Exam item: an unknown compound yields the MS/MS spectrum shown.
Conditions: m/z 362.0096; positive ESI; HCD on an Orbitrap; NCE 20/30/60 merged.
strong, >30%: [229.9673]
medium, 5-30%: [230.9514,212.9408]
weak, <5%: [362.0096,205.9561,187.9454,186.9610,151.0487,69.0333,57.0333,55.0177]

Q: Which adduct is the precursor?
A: [M+H]+
Q: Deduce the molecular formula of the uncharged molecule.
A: C10H12BrN5O5
Q: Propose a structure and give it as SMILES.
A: Nc1nc(=O)c2nc(Br)n(C3OC(CO)C(O)C3O)c2[nH]1
Q: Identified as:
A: 8-Bromoguanosine
